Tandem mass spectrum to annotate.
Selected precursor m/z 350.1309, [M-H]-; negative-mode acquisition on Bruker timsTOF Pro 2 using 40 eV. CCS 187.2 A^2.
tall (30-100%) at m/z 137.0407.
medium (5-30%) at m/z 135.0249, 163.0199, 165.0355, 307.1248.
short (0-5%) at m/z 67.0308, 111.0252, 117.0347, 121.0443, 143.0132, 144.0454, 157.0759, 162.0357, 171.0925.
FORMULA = C20H18FN3O2
SMILES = O=C(NCc1cccc(Cn2cccn2)c1)C1Cc2cc(F)ccc2O1
